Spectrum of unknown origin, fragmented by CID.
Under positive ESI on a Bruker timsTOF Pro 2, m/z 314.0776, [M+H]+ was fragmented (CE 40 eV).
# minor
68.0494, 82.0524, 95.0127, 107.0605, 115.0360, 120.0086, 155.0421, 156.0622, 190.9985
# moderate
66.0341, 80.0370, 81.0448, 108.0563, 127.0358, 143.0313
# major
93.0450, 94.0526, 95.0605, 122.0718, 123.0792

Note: [M+H]+ assumed; M = 314.0776 - 1.0073 = 313.0703 Da.
Elemental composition C13H13F2N3O2S (+2.1 ppm, RDBE 8), picked from 58 formulas within 10 ppm.
The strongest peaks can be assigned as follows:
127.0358 C7H5F2+, loss of C6H9N3O2S
122.0718 C6H8N3+, loss of C7H6F2O2S
95.0605 C5H7N2+, loss of C8H7F2NO2S
94.0526 C5H6N2+, loss of C8H8F2NO2S
93.0450 C5H5N2+, loss of C8H9F2NO2S
81.0448 C4H5N2+, loss of C9H9F2NO2S
80.0370 C4H4N2+, loss of C9H10F2NO2S
Substructure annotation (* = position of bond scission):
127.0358 *c1cc(F)c(C)cc1F
122.0718 *N(C)Cc1cnccn1
95.0605 *Cc1cnccn1
94.0526 *Cc1cnccn1
The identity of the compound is Cc1cc(F)c(S(=O)(=O)N(C)Cc2cnccn2)cc1F, formula C13H13F2N3O2S.
